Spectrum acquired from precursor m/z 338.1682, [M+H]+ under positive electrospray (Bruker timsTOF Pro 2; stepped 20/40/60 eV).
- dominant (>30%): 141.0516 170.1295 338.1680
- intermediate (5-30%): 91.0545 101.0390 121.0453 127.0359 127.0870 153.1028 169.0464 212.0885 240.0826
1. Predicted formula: C17H21F2N3O2
2. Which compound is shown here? N-[1-(3-tert-butyl-1,2,4-oxadiazol-5-yl)ethyl]-3-(2,3-difluorophenyl)propanamide
3. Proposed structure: CC(NC(=O)CCc1cccc(F)c1F)c1nc(C(C)(C)C)no1
